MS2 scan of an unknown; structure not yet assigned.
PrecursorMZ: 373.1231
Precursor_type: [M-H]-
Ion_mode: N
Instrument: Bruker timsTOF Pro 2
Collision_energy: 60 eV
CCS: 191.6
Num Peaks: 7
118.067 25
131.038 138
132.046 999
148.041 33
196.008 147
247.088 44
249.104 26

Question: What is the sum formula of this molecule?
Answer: C19H22N2O4S
Question: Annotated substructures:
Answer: lactam, aniline nitrogen, sulfonamide, benzene ring
Question: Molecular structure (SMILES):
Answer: Cc1c(COC(C)C)cccc1NS(=O)(=O)c1ccc2c(c1)CC(=O)N2
Question: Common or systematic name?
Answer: N-{2-methyl-3-[(propan-2-yloxy)methyl]phenyl}-2-oxo-2,3-dihydro-1H-indole-5-sulfonamide
